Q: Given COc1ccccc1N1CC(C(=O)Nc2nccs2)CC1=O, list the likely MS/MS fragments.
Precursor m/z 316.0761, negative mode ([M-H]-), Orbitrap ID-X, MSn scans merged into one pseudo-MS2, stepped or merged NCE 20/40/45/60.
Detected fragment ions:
41.9984, 33.8 "CNO-"; 65.0143, 10.2; 99.0019, 20.4 "C3H3N2S-"; 153.0127, 21.0 "C6H5N2OS-"; 181.0076, 100.0 "C7H5N2O2S-"; 204.0662, 11.7 "C11H10NO3-"; 258.0880, 23.0; 316.0750, 63.1 "C15H14N3O3S-"
